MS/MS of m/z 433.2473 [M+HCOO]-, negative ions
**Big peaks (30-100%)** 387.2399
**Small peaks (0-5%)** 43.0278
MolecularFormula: C21H32N4O3
Ion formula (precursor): C22H33N4O5-
What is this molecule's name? N-(2-(3-cyclohexylureido)ethyl)-4-pivalamidobenzamide
Output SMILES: CC(C)(C)C(=O)Nc1ccc(C(=O)NCCNC(=O)NC2CCCCC2)cc1
Instrument: Orbitrap ID-X
Energy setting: 15% (normalized)
